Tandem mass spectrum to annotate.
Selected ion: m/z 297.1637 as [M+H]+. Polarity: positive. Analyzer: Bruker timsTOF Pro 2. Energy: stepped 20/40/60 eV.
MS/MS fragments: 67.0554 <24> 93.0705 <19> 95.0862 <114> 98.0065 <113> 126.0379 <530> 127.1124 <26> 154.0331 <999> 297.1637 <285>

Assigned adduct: [M+H]+. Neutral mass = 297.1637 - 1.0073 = 296.1564 Da.
Considering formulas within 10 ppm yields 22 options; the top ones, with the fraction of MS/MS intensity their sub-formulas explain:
C15H24N2O2S +1.9 ppm, 99%
C10H25ClN6S +4.8 ppm, 61%
C8H21FN8OS +7.1 ppm, 44%
With C15H24N2O2S, the peak at m/z 127.1124 becomes C8H15O+; with C10H25ClN6S it stays unassigned.
Top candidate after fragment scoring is C15H24N2O2S at +1.9 ppm with RDBE 5.
Assigned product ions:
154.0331 C7H8NOS+, loss of C8H17NO
126.0379 C6H8NS+, loss of C9H17NO2
98.0065 C4H4NS+, loss of C11H21NO2
95.0862 C7H11+, loss of C8H14N2O2S
Matched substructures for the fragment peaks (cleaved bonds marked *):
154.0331 *C(=O)CCCc1nccs1
126.0379 *CCCc1nccs1
98.0065 *Cc1nccs1
95.0862 *C1CC(*)(C)C1(C)C
This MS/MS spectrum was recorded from COC1(C)CC(NC(=O)CCCc2nccs2)C1(C)C, which has the formula C15H24N2O2S.
